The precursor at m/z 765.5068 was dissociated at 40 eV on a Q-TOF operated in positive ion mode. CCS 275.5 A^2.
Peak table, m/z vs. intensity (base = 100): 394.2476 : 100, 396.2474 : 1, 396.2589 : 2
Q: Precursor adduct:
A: [2M+Na]+
Q: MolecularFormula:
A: C22H33N3O2
Q: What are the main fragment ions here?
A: 394.2476 C22H33N3NaO2+
